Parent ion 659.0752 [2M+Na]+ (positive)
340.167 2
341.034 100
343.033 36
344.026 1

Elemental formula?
C12H15ClN2O4S
Instrument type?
Bruker timsTOF Pro 2
Collision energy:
stepped 20/40/60 eV
Collision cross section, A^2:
237.5
